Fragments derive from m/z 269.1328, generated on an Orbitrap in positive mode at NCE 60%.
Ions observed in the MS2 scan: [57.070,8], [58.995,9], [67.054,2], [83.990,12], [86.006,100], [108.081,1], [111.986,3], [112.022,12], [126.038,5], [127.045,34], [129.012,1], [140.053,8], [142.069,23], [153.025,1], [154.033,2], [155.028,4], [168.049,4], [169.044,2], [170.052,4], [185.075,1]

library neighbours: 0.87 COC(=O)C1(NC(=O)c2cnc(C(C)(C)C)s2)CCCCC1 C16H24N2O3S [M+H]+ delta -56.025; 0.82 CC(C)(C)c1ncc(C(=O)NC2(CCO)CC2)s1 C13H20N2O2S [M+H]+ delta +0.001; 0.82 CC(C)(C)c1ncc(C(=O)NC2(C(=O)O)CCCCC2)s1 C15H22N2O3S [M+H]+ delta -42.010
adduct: [M+H]+
formula: C13H20N2O2S
fragments: 168.049 C8H10NOS+; 142.069 C7H12NS+; 140.053 C7H10NS+; 127.045 C6H9NS+; 126.038 C6H8NS+; 86.006 C3H4NS+; 83.990 C3H2NS+; 57.070 C4H9+
groups: amide; thiazole
smiles: CC(C)(C)c1ncc(C(=O)NCC2CCCO2)s1
